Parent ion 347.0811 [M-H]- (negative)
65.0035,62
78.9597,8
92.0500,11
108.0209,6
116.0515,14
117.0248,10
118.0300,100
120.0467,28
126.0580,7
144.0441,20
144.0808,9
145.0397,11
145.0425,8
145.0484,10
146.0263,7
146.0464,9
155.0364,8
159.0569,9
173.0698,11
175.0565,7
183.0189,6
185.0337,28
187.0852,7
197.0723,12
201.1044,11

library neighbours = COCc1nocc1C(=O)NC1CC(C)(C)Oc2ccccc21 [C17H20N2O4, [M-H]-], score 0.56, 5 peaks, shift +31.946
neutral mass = 348.0877
formula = C17H17ClN2O4
fragments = 197.0723 C12H9N2O-, 173.0698 C10H9N2O-, 145.0397 C8H5N2O-, 144.0441 C9H6NO-, 118.0300 C7H4NO-, 116.0515 C8H6N-, 92.0500 C6H6N-, 65.0035 C4HO-
groups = amide; alcohol; benzene ring; piperidine; furan; aryl chloride
smiles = O=C(Nc1cccc(C(=O)N2CCCC(O)C2)c1)c1ccc(Cl)o1
name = 5-chloro-N-[3-(3-hydroxypiperidine-1-carbonyl)phenyl]furan-2-carboxamide
instrument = Bruker timsTOF Pro 2
collision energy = 60 eV
ccs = 181.9
